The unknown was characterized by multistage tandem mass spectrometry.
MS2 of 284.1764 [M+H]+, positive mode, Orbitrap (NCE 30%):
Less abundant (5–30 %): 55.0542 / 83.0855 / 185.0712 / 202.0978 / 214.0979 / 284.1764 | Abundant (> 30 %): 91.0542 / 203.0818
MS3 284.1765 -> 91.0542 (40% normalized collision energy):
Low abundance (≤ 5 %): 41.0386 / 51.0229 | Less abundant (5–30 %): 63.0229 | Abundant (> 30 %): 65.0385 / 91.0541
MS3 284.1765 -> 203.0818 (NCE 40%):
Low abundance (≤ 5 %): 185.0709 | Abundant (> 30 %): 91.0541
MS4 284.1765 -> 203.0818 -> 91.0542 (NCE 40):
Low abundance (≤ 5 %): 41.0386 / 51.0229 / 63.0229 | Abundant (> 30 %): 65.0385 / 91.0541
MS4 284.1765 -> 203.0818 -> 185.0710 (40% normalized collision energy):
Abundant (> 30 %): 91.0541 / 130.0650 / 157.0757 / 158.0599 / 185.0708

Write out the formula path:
C17H22N3O+ -(C10H15N3O)-> C7H7+
Question: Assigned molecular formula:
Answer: C17H21N3O
Question: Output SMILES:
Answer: CC1(C)CCCN1C(=O)c1ccn(Cc2ccccc2)n1
